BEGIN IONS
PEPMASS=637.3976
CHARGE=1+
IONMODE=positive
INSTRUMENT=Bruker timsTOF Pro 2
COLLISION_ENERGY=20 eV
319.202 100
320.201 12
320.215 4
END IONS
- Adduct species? [2M+H]+
- So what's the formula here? C18H26N2O3
- Assign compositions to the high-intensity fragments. 319.202 C18H27N2O3+
